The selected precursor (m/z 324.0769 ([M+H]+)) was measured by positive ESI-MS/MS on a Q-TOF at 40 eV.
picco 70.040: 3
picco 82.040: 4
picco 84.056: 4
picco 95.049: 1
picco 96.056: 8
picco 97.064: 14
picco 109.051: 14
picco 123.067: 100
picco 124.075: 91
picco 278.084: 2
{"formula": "C12H13N5O4S", "groups": "nitro, sulfonamide, benzene ring", "smiles": "Cc1c([N+](=O)[O-])cccc1S(=O)(=O)N1CCCn2ncnc21"}
